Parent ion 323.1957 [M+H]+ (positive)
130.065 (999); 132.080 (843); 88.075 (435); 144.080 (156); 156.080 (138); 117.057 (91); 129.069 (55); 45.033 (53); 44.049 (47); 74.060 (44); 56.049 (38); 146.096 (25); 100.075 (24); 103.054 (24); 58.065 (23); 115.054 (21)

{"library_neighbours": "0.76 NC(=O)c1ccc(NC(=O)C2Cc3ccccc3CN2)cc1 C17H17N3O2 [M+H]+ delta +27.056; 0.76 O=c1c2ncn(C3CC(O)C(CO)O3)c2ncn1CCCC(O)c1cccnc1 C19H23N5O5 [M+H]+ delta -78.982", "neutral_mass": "322.1893", "candidate_formulas": "C11H27N6O3P (+0.6 ppm), C18H27FN2S (+1.6 ppm), C17H26N2O4 (-2.6 ppm), C10H26N8O2S (-4.7 ppm), C15H25F3N2O2 (+5.0 ppm); 11 CHNOPSFCl formulas within 5 ppm", "formula": "C17H26N2O4", "smiles": "COCC(O)CN(CCO)CC(O)Cn1ccc2ccccc21", "name": "1-[(2-HYDROXY-3-METHOXYPROPYL)(2-HYDROXYETHYL)AMINO]-3-(1H-INDOL-1-YL)PROPAN-2-OL", "instrument": "Orbitrap ID-X", "collision_energy": "NCE 60"}
